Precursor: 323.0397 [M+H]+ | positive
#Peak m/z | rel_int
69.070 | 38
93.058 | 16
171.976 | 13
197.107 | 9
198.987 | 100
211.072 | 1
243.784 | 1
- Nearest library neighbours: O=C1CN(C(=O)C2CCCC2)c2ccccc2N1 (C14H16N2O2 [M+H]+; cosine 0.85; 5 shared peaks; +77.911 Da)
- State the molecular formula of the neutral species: C14H15BrN2O2
- Precursor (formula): C14H16BrN2O2+
- What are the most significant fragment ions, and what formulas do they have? 198.987 C7H8BrN2+; 197.107 C13H13N2+; 171.976 C6H7BrN+; 93.058 C6H7N+; 69.070 C5H9+
- Substructures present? amide, lactam, benzene ring, aryl bromide
- Connectivity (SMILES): O=C1CN(C(=O)C2CCCC2)c2ccc(Br)cc2N1
- Which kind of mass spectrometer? Bruker timsTOF Pro 2
- Which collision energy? 40 eV
- CCS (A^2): 166.3
